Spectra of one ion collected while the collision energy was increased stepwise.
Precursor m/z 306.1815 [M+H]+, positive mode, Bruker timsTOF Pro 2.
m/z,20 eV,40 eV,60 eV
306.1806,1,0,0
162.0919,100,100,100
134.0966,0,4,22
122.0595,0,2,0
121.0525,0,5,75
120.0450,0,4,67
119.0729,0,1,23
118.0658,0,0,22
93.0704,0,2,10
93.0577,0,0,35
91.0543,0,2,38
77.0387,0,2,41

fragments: 162.0919 C10H12NO+; 134.0966 C9H12N+; 121.0525 C7H7NO+; 120.0450 C7H6NO+; 119.0729 C8H9N+; 118.0658 C8H8N+; 93.0577 C6H7N+; 91.0543 C7H7+
formula: C16H23N3O3
smiles: Cc1cc(C(=O)N2CCCC(O)(C(N)=O)C2)c(C)n1C1CC1
